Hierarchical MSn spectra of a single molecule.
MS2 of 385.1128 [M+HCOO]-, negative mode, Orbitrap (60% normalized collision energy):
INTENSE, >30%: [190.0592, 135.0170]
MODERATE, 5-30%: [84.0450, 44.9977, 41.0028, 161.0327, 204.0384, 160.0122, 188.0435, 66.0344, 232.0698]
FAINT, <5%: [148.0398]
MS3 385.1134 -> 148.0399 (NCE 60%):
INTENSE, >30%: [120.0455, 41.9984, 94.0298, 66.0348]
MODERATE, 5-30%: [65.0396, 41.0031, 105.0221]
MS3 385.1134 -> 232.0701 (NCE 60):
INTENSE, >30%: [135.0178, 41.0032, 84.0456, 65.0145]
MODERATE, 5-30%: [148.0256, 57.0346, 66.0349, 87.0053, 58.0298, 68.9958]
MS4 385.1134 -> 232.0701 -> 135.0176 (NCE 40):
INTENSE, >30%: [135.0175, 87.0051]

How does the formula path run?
C16H16F3N4O4- -(C8H10F3N3O2)-> C8H6NO2-
C16H16F3N4O4- -(C7H7NO3)-> C9H9F3N3O- -(C5H7NO)-> C4H2F3N2-
{"formula": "C15H15F3N4O2", "smiles": "O=C(CCc1ccc(=O)[nH]c1)N1CCn2nc(C(F)(F)F)cc2C1"}
